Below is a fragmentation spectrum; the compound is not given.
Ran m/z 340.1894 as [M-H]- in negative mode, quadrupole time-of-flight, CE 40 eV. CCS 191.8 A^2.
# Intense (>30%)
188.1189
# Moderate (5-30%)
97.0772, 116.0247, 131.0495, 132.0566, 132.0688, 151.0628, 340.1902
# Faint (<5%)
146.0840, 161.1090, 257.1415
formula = C17H23N7O
smiles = CCC(C)n1ncc2c(C(=O)NC(C)c3nncn3C)cc(C)nc21
